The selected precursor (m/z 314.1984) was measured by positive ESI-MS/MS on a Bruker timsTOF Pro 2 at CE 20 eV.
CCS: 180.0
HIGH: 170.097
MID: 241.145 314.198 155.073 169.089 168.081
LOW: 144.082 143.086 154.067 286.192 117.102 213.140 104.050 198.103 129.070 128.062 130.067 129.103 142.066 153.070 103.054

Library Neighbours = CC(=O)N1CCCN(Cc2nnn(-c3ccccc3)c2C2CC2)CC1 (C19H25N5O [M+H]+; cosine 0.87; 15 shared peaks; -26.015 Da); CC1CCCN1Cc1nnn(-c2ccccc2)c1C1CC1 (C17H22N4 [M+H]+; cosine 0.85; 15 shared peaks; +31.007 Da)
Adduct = [M+H]+
Neutral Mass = 313.1903
Formula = C17H23N5O
Fragments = 241.145 C14H17N4+, 117.102 C5H13N2O+
Smiles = CNC(=O)CC(C)NCc1nnn(-c2ccccc2)c1C1CC1
